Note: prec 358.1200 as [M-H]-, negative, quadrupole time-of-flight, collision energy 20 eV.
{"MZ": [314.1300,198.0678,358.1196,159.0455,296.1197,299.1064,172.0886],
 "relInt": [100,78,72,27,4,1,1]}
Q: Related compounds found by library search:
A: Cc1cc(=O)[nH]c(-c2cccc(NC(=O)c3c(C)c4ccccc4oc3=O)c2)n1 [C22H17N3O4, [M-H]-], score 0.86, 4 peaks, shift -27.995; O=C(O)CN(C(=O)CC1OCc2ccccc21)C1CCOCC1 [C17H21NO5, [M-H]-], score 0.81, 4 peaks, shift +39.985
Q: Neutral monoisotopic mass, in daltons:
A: 359.1270
Q: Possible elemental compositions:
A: C21H17N3O3 (+0.8 ppm), C14H27Cl2NO5 (+1.8 ppm), C11H23FN3O7P (+4.2 ppm), C17H23ClFNO4 (-7.5 ppm); 83 CHNOPSFCl formulas within 10 ppm
Q: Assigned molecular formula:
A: C21H17N3O3
Q: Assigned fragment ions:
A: 314.1300 C20H16N3O-; 198.0678 C11H8N3O-; 159.0455 C10H7O2-
Q: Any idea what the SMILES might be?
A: Cc1ccc(-c2ncc[nH]2)cc1NC(=O)c1c(C)c2ccccc2oc1=O
